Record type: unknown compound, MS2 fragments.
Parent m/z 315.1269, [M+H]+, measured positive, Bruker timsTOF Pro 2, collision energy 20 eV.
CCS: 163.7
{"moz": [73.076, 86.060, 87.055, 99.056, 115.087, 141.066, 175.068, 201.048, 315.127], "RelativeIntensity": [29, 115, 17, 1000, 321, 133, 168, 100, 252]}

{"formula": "C13H16F2N4O3", "rdbe": "7", "groups": "lactam; urea; pyridine", "smiles": "O=C1CCN(C(=O)Nc2cccnc2OCC(F)F)CCN1"}
